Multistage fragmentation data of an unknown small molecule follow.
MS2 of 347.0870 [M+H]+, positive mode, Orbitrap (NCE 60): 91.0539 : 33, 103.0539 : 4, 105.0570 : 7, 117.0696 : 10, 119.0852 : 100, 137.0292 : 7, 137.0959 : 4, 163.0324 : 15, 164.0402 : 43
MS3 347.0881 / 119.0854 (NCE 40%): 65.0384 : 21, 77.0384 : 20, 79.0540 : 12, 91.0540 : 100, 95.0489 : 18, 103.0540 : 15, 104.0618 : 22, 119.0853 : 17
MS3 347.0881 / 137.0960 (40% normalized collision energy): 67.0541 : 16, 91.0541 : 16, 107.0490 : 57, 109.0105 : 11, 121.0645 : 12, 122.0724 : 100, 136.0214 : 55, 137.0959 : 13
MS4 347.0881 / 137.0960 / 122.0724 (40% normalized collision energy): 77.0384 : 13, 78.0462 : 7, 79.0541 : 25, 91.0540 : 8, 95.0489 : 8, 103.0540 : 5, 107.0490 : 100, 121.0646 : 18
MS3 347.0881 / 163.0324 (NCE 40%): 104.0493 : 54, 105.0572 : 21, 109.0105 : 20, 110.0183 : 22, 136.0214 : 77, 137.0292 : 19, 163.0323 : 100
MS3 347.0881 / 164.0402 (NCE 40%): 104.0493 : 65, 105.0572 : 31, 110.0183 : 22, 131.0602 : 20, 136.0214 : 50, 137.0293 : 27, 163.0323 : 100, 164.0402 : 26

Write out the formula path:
C17H19N2O2S2+, minus C8H8N2O2S2 gives C9H11+
C17H19N2O2S2+, minus C9H12O2S gives C8H7N2S+
C17H19N2O2S2+, minus C9H11O2S gives C8H8N2S+
FORMULA	C17H18N2O2S2
SMILES	Cc1cc(C)c(S(=O)(=O)Nc2nc3c(C)cccc3s2)c(C)c1
